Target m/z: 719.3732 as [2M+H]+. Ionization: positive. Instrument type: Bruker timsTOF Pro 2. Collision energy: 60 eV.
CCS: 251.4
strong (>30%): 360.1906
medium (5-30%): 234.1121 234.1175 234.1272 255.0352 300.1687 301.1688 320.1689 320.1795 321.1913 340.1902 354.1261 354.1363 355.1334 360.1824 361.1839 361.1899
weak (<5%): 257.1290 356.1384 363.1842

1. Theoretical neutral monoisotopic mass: 359.1821
2. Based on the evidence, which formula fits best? C17H24F3N3O2
3. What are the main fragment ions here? 300.1687 C15H21F3N3+; 257.1290 C15H17N2O2+
4. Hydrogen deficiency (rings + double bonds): 6
5. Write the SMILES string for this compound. CN(CC1CCc2nc(C(F)(F)F)cn2C1)C(=O)CC1CCCCO1
